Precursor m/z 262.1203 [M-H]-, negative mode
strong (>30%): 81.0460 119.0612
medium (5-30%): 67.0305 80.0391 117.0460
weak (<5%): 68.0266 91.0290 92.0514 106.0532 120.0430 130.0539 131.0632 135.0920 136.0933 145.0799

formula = C13H17N3O3
smiles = Cn1cncc1C1C(C(=O)O)CCC(=O)N1C1CC1
instrument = Bruker timsTOF Pro 2
collision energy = 60 eV
ccs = 160.7
